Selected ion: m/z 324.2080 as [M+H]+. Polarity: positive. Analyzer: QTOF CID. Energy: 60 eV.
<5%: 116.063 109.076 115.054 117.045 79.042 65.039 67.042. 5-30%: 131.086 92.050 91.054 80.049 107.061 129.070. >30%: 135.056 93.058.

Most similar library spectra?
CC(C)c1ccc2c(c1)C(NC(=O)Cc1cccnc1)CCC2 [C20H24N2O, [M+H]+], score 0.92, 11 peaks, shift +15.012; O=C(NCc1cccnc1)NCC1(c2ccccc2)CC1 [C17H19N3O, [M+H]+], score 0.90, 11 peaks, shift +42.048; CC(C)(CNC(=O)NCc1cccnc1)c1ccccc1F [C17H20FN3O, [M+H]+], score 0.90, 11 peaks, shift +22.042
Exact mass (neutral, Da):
323.1998
What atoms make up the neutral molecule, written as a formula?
C20H25N3O
Report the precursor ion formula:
C20H26N3O+
Hallmark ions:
91.054 = benzyl/tropylium
Putative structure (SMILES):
CC(C)c1ccc2c(c1)C(NC(=O)NCc1cccnc1)CCC2
